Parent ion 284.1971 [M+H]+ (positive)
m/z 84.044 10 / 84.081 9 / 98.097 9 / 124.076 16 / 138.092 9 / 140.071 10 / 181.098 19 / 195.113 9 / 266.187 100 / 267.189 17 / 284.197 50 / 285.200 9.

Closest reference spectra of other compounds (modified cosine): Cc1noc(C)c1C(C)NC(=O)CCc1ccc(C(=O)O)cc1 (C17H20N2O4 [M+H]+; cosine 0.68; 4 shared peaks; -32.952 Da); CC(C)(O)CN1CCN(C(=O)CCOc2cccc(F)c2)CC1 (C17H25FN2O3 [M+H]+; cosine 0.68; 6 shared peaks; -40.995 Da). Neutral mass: 283.1896. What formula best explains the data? C14H25N3O3. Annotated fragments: 266.187 C14H24N3O2+, 181.098 C9H13N2O2+, 124.076 C7H10NO+. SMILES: N1(C(=O)C2CNC(=O)C2)CCCN(CC(C)(C)O)CC1. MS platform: Bruker timsTOF Pro 2. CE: stepped 20/40/60 eV. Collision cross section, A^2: 158.9.
